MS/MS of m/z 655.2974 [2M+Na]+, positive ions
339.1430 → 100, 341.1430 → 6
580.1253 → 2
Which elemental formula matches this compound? C16H20N4O3. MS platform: Bruker timsTOF Pro 2. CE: stepped 20/40/60 eV. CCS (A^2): 244.9.
